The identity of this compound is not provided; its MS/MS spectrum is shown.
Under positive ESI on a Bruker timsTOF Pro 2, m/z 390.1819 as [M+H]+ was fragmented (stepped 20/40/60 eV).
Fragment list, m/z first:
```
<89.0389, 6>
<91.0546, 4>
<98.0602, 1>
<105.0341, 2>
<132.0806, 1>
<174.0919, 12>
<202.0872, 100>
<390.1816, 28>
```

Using [M+H]+, the arithmetic 390.1819 - 1.0073 gives 389.1746 Da for M.
Filtering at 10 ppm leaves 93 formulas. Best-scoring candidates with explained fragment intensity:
C16H23N9OS 0.0 ppm, 100%
C20H24FN3O4 -1.2 ppm, 100%
C23H23N3O3 +1.8 ppm, 100%
Rather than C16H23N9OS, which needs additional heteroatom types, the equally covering C23H23N3O3 is selected (+1.8 ppm, RDBE 14).
Taking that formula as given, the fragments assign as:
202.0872 C12H12NO2+, loss of C11H12N2O
174.0919 C11H12NO+, loss of C12H12N2O2
91.0546 C7H7+, loss of C16H17N3O3; benzyl/tropylium
89.0389 C7H5+, loss of C16H19N3O3
Substructure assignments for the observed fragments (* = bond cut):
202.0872 *C(=O)c1ccc(CN2CCCC2=O)cc1
174.0919 *c1ccc(CN2CCCC2=O)cc1
91.0546 *Cc1ccc(*)cc1
89.0389 *Cc1ccc(*)cc1
Formula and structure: C23H23N3O3; O=C1CCCN1Cc1ccc(C(=O)N2CCC3(C2)C(=O)Nc2ccccc23)cc1
